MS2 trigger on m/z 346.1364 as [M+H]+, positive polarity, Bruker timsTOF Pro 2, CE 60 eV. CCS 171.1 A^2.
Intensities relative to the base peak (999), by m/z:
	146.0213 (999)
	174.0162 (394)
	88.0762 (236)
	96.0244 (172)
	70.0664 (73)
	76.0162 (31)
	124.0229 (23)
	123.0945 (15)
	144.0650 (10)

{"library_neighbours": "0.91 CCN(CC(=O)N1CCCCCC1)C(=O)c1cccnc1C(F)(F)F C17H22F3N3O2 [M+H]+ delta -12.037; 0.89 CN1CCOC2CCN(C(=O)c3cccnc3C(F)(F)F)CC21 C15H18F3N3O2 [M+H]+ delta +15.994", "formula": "C15H18F3N3O3", "smiles": "FC(F)(F)c1ncccc1C(=O)NC(CC)C(=O)N1CCOCC1"}
